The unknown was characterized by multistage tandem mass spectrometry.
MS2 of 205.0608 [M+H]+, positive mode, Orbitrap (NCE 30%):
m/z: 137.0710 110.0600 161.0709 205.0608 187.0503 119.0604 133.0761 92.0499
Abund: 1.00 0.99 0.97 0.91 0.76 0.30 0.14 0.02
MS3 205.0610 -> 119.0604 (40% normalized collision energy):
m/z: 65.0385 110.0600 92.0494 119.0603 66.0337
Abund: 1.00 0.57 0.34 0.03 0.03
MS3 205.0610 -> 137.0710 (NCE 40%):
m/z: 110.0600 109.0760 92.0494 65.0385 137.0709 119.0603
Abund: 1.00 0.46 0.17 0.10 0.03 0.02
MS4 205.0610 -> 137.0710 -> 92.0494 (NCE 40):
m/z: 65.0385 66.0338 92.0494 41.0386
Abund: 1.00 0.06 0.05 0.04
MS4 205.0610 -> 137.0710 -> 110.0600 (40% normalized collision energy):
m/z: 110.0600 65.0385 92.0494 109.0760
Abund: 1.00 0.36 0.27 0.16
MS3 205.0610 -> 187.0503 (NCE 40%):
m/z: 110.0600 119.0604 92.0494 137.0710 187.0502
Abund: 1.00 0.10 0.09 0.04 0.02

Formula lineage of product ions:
C10H9N2O3+ -(C3H2O3)-> C7H7N2+
C10H9N2O3+ -(H2O)-> C10H7N2O2+
formula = C10H8N2O3
smiles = Cc1ccn2c(=O)c(C(=O)O)cnc2c1
